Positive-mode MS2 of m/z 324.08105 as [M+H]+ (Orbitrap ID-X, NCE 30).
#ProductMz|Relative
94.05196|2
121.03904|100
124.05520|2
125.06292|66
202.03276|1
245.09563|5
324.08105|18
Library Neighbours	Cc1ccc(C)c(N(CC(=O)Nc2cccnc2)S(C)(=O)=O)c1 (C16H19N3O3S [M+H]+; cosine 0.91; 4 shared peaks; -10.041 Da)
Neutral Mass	323.0740
Formula	C14H14FN3O3S
Smiles	O=S(C)(=O)N(CC(=O)Nc1cccnc1)c1cccc(F)c1
Name	2-[3-fluoro(methylsulfonyl)anilino]-N-(3-pyridinyl)acetamide
